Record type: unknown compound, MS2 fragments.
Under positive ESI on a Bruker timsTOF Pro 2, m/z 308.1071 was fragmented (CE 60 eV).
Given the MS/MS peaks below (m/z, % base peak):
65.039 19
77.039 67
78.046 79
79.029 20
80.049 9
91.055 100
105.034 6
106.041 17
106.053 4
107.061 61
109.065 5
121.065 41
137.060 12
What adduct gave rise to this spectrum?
[M+H]+
Determine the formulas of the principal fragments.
91.055 C7H7+; 78.046 C6H6+; 77.039 C6H5+
Composition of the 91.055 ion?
C7H7+
Substructure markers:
77.039 = phenyl
Based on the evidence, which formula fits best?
C14H17N3O3S
Name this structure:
4-methoxy-2-methyl-N-[(1R)-1-(pyrazin-2-yl)ethyl]benzene-1-sulfonamide
Which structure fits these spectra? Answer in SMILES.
c1cc(S(=O)(=O)NC(C)c2cnccn2)c(C)cc1OC
